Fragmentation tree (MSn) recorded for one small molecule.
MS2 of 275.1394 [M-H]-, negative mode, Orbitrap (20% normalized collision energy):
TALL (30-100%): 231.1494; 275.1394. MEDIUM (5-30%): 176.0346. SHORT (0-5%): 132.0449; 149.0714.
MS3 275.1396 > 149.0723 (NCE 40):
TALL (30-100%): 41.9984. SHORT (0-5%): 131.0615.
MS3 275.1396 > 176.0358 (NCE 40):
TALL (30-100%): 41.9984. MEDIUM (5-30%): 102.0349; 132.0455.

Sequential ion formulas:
C15H19N2O3- -(C7H10O2)-> C8H9N2O-
C15H19N2O3- -(C6H13N)-> C9H6NO3-
- State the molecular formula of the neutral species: C15H20N2O3
- Structure, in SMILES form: c1ccc(C(=O)O)cc1CNC(=O)N1CCCC1(C)C
